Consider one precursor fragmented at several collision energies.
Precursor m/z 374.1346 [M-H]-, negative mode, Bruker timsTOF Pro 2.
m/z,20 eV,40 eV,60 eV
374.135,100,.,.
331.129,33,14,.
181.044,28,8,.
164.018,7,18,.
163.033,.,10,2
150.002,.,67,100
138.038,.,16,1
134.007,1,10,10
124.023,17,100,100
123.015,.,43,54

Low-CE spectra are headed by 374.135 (C19H21FN3O2S-); high-CE spectra are headed by 124.023 (C6H6NS-).
1. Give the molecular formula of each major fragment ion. 331.129 C18H20FN2OS-, 181.044 C8H9N2OS-, 163.033 C8H7N2S-, 150.002 C7H4NOS-, 138.038 C7H8NS-, 124.023 C6H6NS-, 123.015 C6H5NS-
2. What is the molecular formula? C19H22FN3O2S
3. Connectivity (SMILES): CC(C)N(CC(=O)Nc1ccccc1SCC(N)=O)c1ccc(F)cc1
